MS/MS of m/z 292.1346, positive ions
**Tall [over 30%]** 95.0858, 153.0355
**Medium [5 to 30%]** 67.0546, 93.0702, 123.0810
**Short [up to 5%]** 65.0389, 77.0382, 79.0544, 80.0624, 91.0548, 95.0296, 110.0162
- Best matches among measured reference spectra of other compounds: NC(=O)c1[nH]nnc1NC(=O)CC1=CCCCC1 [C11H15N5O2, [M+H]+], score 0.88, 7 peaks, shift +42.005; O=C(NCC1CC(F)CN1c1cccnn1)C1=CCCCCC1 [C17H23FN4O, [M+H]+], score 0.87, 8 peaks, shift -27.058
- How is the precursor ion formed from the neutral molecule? [M+H-NH3]+
- From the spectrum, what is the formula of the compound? C16H21FN2O3
- What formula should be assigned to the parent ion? C16H19FNO3+
- Structure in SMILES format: COc1ccc(C(=O)NC2CCCCCC2C(N)=O)c(F)c1
- Name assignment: 2-(2-fluoro-4-methoxybenzamido)cycloheptane-1-carboxamide
- MS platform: Bruker timsTOF Pro 2
- Energy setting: 40 eV
- Collision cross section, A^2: 162.8
